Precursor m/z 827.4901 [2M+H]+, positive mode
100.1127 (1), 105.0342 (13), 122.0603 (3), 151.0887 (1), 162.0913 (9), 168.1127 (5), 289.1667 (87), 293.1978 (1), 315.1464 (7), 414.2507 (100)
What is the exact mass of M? 413.2427. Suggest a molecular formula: C22H31N5O3. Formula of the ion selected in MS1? C44H63N10O6+. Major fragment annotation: 414.2507 C22H32N5O3+; 289.1667 C15H21N4O2+; 105.0342 C7H5O+. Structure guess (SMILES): CC(C)(NC(=O)c1ccccc1)c1noc(CCCNC(=O)NC2CCCCC2)n1. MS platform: Bruker timsTOF Pro 2. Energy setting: 20/40/60 eV combined. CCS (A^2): 295.8.
